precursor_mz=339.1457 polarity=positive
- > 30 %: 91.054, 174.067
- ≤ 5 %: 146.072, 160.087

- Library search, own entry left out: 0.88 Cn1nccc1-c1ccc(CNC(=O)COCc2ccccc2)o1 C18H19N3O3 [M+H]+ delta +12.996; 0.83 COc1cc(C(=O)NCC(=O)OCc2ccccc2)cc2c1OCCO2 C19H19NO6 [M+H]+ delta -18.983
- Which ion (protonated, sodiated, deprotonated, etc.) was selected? [M+H]+
- Candidate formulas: C10H20ClFN8O2 (+0.7 ppm), C18H18N4O3 (+1.6 ppm), C10H19F5N4O3 (+2.0 ppm); 54 CHNOPSFCl formulas within 10 ppm
- Neutral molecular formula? C18H18N4O3
- Main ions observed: 174.067 C9H8N3O+; 146.072 C8H8N3+; 91.054 C7H7+
- Top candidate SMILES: Cc1cc(C)n2ncc(C(=O)NCC(=O)OCc3ccccc3)c2n1
- Substance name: benzyl 2-({5,7-dimethylpyrazolo[1,5-a]pyrimidin-3-yl}formamido)acetate
- Which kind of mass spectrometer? Bruker timsTOF Pro 2
- Which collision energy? 40 eV
- CCS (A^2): 185.8
